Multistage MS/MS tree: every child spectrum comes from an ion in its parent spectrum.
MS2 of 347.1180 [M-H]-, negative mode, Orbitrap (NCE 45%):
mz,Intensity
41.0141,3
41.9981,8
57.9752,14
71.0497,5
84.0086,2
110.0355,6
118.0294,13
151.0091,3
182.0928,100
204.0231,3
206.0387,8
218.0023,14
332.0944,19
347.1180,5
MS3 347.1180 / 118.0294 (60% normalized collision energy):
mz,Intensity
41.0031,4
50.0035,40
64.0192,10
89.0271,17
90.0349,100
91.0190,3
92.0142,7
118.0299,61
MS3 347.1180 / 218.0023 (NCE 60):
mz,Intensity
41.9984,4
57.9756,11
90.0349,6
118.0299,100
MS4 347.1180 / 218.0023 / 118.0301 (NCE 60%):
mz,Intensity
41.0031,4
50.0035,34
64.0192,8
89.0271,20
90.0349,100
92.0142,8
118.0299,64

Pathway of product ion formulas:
C16H19N4O3S-, minus C7H15NO gives C9H4N3O2S-
Formula: C16H20N4O3S
Smiles: c1(-c2ccc(OC)cc2)nnc(NC(=O)N2CC(O)C(C)(C)C2)s1
